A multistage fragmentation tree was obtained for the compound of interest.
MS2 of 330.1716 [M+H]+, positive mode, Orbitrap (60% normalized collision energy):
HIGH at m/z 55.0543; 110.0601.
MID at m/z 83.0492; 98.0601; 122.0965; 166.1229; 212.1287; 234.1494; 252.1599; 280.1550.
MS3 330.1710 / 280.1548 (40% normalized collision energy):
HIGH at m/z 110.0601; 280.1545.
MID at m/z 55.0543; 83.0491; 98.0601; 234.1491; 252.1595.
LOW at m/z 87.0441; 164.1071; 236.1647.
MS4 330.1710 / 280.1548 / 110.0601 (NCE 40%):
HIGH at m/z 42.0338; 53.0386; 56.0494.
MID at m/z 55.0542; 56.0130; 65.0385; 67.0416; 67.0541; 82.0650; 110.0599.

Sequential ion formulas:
C16H25FNO5+, minus CH3FO gives C15H22NO4+, minus C9H14O3 gives C6H8NO+
Formula	C16H24FNO5
Smiles	C1COCCC1(F)C(=O)N1CCC(C2CCC(C(=O)O)O2)CC1
